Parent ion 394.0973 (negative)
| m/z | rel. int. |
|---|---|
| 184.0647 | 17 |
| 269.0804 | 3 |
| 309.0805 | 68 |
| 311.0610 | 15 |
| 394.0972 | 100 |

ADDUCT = [M-H]-
NEUTRAL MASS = 395.1037
FORMULA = C21H18ClN3O3
PRECURSOR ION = C21H17ClN3O3-
SMILES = C1CC(=O)N(Cc2ccc(Cl)cc2)c2ccc(NC(=O)c3cc(C)no3)cc21
NAME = N-{1-[(4-chlorophenyl)methyl]-2-oxo-1,2,3,4-tetrahydroquinolin-6-yl}-3-methyl-1,2-oxazole-5-carboxamide
INSTRUMENT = Bruker timsTOF Pro 2
COLLISION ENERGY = 20 eV
CCS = 205.7
